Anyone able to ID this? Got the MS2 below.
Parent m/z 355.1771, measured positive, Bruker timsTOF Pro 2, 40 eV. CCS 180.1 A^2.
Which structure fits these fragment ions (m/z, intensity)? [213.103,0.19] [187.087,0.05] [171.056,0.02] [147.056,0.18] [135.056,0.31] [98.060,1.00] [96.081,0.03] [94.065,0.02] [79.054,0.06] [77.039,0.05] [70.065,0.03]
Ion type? [M+H]+. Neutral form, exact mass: 354.1692. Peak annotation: 213.103 C13H13N2O+; 187.087 C11H11N2O+; 147.056 C8H7N2O+; 135.056 C7H7N2O+; 98.060 C5H8NO+; 96.081 C6H10N+; 79.054 C6H7+; 77.039 C6H5+. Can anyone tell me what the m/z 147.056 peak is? C8H7N2O+. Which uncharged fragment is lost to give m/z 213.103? C6H10N2O2. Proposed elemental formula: C19H22N4O3. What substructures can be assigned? amide, lactam, aniline nitrogen, benzene ring. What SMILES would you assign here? CN1C(=O)CCC1C(=O)NC1CC2(C1)CC2Nc1nc2ccccc2o1.
